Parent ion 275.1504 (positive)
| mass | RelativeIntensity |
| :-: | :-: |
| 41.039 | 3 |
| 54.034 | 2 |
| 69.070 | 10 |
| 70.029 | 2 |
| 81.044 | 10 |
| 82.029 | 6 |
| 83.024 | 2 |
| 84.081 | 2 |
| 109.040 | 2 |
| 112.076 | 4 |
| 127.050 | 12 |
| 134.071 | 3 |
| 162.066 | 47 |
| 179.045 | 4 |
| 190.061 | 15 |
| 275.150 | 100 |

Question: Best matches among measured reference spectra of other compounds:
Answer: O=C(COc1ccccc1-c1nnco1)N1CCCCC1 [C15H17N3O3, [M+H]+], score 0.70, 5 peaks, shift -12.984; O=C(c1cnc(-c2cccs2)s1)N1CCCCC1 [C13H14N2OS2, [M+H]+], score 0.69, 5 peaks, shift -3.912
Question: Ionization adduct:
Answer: [M+H]+
Question: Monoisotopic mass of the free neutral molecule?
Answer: 274.1430
Question: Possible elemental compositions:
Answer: C14H18N4O2 (+0.5 ppm), C14H26OS2 (+2.2 ppm), C9H21F3N4S (-2.8 ppm); 7 CHNOPSFCl formulas within 5 ppm
Question: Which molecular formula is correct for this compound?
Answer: C14H18N4O2
Question: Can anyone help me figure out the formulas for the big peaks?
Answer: 190.061 C9H8N3O2+, 162.066 C8H8N3O+, 112.076 C6H10NO+, 82.029 C4H4NO+, 69.070 C5H9+
Question: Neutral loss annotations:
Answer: C5H11N (piperidine) to 190.061
Question: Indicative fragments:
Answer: 84.081 = tetrahydropyridinium (piperidine type)
Question: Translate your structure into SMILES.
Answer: COc1ccc2nc(C)c(C(=O)N3CCCCC3)n2n1
Question: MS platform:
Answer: Orbitrap ID-X
Question: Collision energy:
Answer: NCE 20/45/60 merged
